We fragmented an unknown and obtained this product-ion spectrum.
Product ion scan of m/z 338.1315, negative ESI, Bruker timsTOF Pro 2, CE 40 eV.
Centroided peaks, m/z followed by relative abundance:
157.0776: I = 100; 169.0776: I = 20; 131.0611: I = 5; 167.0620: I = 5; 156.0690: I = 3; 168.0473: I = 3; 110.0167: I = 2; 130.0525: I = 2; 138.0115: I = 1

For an [M-H]- ion, the uncharged species has mass 338.1315 + 1.0073 = 339.1388 Da.
Within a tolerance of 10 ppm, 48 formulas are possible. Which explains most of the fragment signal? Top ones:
C12H18FN9S -0.6 ppm, 100%
C19H18FN3O2 +1.4 ppm, 100%
C16H19F2N3O3 -2.0 ppm, 100%
C11H17N9O4 -4.6 ppm, 100%
C22H17N3O +4.8 ppm, 100%
Both C19H18FN3O2 and C11H17N9O4 annotate the same product ions, yet the formula is C19H18FN3O2 (+1.4 ppm, RDBE 12).
Diagnostic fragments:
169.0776 C11H9N2-, loss of C8H8FNO2
167.0620 C11H7N2-, loss of C8H10FNO2
157.0776 C10H9N2-, loss of C9H8FNO2
156.0690 C10H8N2-, loss of C9H9FNO2
131.0611 C8H7N2-, loss of C11H10FNO2
Product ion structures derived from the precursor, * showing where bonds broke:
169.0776 *CCCC(*)c1nc2ccccc2[nH]1
157.0776 *CCC(*)c1nc2ccccc2[nH]1
156.0690 *CCC(*)c1nc2ccccc2[nH]1
131.0611 *C(*)c1nc2ccccc2[nH]1
The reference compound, COc1ccc(C(=O)N2CCCC2c2nc3ccccc3[nH]2)cc1F, has the formula C19H18FN3O2.
